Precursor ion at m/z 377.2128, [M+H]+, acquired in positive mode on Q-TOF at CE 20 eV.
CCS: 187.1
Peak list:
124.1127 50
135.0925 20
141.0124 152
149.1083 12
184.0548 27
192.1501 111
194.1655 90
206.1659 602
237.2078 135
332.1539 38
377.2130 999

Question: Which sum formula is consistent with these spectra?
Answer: C18H28N6OS
Question: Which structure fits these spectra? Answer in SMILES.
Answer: CCN1CCCC(CN(C)C(=O)NCc2cscn2)C1c1cnn(C)c1
